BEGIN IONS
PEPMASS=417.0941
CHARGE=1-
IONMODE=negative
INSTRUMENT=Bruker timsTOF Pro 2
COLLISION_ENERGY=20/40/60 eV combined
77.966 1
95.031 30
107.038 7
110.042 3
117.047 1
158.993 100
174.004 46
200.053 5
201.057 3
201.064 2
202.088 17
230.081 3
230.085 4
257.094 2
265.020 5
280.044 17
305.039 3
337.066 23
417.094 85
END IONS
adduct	[M-H]-
candidate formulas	C20H19FN2O5S (+3.6 ppm), C23H13F3N4O (-6.6 ppm), C16H28Cl2O6S (+7.2 ppm), C15H28ClO7PS (+7.6 ppm); 251 CHNOPSFCl formulas within 10 ppm
formula	C20H19FN2O5S
precursor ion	C20H18FN2O5S-
smiles	COc1ccccc1N(CC(=O)NCc1ccco1)S(=O)(=O)c1ccc(F)cc1
